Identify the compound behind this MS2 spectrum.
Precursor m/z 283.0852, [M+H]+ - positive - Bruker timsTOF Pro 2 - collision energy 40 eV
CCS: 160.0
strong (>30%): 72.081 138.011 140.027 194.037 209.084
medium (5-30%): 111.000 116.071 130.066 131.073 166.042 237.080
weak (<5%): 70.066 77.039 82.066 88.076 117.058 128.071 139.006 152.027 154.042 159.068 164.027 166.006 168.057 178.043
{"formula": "C13H15ClN2O3", "smiles": "CN(CC(=O)O)C1CCN(c2ccccc2Cl)C1=O", "name": "2-{[1-(2-chlorophenyl)-2-oxopyrrolidin-3-yl](methyl)amino}acetic acid"}
